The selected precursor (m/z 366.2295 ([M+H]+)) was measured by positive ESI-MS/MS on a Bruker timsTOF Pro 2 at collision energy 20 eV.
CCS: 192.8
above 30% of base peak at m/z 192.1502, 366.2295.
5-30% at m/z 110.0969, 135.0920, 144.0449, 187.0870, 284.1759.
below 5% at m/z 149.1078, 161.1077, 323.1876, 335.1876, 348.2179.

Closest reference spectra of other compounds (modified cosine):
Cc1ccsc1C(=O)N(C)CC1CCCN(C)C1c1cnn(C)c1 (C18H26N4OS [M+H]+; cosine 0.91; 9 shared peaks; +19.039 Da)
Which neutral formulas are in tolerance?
C21H27N5O (+1.8 ppm), C13H31N7O3S (+3.6 ppm), C20H31NO5 (+5.5 ppm), C15H32ClN5O3 (+7.8 ppm), C21H32FNOS (+9.2 ppm); 24 CHNOPSFCl formulas within 10 ppm
Which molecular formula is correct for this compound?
C21H27N5O
Composition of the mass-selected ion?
C21H28N5O+
How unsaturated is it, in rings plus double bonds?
11
Substance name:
N-methyl-N-{[(2R,3S)-1-methyl-2-(1-methyl-1H-pyrazol-4-yl)piperidin-3-yl]methyl}indolizine-2-carboxamide
Top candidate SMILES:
CN(CC1CCCN(C)C1c1cnn(C)c1)C(=O)c1cc2ccccn2c1
